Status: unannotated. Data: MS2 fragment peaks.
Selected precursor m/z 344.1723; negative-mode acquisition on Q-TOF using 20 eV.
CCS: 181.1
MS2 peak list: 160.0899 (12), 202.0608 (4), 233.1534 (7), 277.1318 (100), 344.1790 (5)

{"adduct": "[M-H]-", "formula": "C17H23N5O3", "groups": "amide, tertiary amine, morpholine, pyrazole", "smiles": "c1cc(C2C(CNC(=O)c3conc3C3CC3)OCCN2C)n(C)n1"}
